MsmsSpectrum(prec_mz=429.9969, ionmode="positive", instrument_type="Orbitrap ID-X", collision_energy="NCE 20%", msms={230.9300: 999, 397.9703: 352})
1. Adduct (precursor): [M+H]+
2. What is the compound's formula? C16H16INO3S
3. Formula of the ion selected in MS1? C16H17INO3S+
4. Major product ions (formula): 397.9703 C15H13INO2S+; 230.9300 C7H4IO+
5. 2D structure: C(=O)(OC)c1cc(C(C)C)sc1NC(=O)c1ccccc1I
